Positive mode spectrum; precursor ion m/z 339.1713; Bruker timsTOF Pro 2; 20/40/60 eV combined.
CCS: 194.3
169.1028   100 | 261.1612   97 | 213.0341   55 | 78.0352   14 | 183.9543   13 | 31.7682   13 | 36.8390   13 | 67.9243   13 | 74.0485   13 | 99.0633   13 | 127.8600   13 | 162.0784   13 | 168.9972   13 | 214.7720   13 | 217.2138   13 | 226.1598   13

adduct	[M+H]+
neutral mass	338.1630
candidate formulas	C20H22N2O3 (+2.9 ppm), C12H26N4O5S (+4.8 ppm), C15H31ClN2S2 (+6.8 ppm); 45 CHNOPSFCl formulas within 10 ppm
formula	C20H22N2O3
name	N'1-methyl-N1-[1-(2-phenoxyphenyl)ethyl]cyclopropane-1,1-dicarboxamide
smiles	CNC(=O)C1(C(=O)NC(C)c2ccccc2Oc2ccccc2)CC1
